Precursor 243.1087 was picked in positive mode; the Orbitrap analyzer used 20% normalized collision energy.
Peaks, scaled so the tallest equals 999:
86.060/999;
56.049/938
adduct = [M]+
formula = C9H15N4O4+
precursor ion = C9H15N4O4+
class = Oxazinanes / Morpholines
smiles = CCOC(=O)Nc1c[n+](N2CCOCC2)no1
name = molsidomine
